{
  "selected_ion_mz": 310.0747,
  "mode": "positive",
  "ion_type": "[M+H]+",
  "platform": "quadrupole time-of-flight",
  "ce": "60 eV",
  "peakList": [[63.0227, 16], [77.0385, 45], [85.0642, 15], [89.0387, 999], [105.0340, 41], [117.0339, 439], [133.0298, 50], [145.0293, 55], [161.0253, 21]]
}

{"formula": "C14H15NO5S", "fragments": "145.0293 C9H5O2+; 117.0339 C8H5O+; 77.0385 C6H5+", "smiles": "O=c1ccc2cc(S(=O)(=O)NCC3CCCO3)ccc2o1"}
